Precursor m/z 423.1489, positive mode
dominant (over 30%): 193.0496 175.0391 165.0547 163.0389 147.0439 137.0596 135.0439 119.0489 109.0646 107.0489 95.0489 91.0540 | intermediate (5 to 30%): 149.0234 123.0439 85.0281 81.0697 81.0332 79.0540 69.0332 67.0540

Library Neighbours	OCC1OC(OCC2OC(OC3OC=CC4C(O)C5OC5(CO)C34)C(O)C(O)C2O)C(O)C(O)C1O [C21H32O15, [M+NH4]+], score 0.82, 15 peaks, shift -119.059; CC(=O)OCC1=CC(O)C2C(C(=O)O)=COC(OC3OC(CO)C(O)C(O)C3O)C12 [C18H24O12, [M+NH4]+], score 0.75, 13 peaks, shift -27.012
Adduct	[M+H]+
Formula	C17H26O12
Np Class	Terpenoids / Monoterpenoids / Iridoids monoterpenoids
Groups	ester; alcohol; methoxy; glycoside
Smiles	COC(=O)C1=COC(OC2OC(CO)C(O)C(O)C2O)C2C(CO)C(O)C(O)C12
Reported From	Nyctanthes arbor-tristis, Morinda coreia
Instrument	Orbitrap ID-X
Collision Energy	60% (normalized)
